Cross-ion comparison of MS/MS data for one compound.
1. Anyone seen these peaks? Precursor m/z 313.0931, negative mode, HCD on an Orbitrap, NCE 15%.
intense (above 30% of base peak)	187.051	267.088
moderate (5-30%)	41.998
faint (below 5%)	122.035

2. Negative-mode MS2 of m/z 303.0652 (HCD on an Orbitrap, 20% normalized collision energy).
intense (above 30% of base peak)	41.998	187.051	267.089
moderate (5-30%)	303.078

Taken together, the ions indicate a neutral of 268.0949 from 313.0931 as [M+HCOO]-, 268.0958 from 303.0652 as [M+Cl]-.
Formula: C14H12N4O2
Fragments: from the [M+HCOO]- precursor, 267.088 C14H11N4O2-, 187.051 C10H7N2O2-, 122.035 C5H4N3O-, 41.998 CNO-
Smiles: O=C(NCc1cnc[nH]1)c1cc(-c2ccccc2)no1
